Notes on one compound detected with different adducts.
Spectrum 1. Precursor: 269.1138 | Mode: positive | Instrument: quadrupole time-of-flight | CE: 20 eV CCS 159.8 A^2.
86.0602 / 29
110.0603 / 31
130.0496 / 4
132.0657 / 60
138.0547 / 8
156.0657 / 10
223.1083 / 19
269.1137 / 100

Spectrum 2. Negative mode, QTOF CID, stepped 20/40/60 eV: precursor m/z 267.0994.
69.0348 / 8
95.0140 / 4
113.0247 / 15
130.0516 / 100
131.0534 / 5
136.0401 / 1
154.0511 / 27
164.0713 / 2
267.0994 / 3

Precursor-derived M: 268.1065 from 269.1138 as [M+H]+; 268.1067 from 267.0994 as [M-H]-.
{"formula": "C12H16N2O5", "fragments": "from the [M-H]- precursor, 154.0511 C7H8NO3-, 130.0516 C5H8NO3-, 113.0247 C5H5O3-, 95.0140 C5H3O2-, 69.0348 C4H5O-", "smiles": "Cc1noc(C)c1CC(=O)N1CCOCC1C(=O)O", "name": "4-[2-(3,5-dimethyl-1,2-oxazol-4-yl)acetyl]morpholine-3-carboxylic acid"}
